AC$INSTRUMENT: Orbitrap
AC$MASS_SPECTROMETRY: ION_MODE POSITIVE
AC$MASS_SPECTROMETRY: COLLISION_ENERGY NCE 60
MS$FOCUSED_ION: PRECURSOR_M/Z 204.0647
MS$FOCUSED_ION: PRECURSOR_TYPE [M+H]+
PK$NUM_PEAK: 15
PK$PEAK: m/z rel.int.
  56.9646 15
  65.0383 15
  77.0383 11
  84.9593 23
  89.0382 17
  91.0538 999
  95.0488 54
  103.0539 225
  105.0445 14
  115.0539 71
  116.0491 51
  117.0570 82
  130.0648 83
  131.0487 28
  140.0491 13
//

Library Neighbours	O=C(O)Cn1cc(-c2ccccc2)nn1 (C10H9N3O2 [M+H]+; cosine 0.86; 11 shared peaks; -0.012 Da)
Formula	C11H9NO3
Smiles	O=C(O)c1ncc(Cc2ccccc2)o1
